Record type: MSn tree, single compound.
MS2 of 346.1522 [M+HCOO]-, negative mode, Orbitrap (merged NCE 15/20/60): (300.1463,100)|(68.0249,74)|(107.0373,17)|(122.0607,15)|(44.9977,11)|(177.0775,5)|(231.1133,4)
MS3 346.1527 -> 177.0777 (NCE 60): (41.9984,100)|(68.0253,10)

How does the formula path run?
C16H20N5O4- -(C8H11NO3)-> C8H9N4O-
Which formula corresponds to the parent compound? C15H19N5O2
SMILES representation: COc1cccc(NC(=O)N2CCCC2Cn2cncn2)c1
